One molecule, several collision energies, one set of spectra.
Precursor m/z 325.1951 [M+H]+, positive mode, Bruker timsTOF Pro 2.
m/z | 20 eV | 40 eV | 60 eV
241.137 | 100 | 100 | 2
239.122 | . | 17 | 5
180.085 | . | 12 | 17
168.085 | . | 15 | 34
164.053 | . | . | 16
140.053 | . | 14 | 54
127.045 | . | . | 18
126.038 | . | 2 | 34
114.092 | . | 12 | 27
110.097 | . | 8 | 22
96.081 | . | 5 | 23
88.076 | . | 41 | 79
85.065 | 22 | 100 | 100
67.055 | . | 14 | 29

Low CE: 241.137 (C12H21N2OS+) most intense. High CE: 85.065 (C5H9O+) most intense.
{"formula": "C17H28N2O2S", "smiles": "C1CCOC(OCCN2CCCC(c3nc(CC)cs3)C2)C1"}
